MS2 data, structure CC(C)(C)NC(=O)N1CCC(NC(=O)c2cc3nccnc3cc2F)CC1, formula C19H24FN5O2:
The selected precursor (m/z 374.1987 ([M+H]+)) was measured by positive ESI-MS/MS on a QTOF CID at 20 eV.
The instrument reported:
>30%: 275.1308 [C14H16FN4O+],301.1101 [C15H14FN4O2+],318.1368 [C15H17FN5O2+] | 5-30%: 84.0811 [C5H10N+],374.1998 [C19H25FN5O2+] | <5%: 175.0298 [C9H4FN2O+],192.0569 [C9H7FN3O+],291.1120
